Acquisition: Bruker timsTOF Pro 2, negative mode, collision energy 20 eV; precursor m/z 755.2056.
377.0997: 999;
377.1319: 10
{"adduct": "[2M-H]-", "formula": "C15H20F2N2O5S", "rdbe": "6"}
